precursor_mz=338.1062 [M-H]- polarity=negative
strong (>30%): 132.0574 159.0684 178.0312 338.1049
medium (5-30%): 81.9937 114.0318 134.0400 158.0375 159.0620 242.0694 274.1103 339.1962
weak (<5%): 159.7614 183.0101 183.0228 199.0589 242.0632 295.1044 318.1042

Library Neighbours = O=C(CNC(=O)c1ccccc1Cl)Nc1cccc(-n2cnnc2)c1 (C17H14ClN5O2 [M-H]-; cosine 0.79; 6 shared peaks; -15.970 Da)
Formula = C17H14FN5O2
Fragments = 242.0694 C11H8N5O2-; 178.0312 C9H5FNO2-; 134.0400 C8H5FN-
Groups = amide, benzene ring, aryl fluoride
Smiles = O=C(CNC(=O)c1ccccc1F)Nc1cccc(-n2cnnc2)c1
Instrument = Bruker timsTOF Pro 2
Collision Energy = 20/40/60 eV combined
Ccs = 191.1
